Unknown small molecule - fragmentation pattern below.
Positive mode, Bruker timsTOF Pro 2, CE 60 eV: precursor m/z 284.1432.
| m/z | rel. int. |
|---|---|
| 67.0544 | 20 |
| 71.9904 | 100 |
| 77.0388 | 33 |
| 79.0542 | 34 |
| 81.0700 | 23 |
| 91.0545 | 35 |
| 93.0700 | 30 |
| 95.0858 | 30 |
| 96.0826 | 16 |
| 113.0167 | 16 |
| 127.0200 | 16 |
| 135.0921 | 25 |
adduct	[M+H]+
formula	C13H21N3O2S
smiles	COCc1nsc(N2CCC3(CCOCC3)C2C)n1
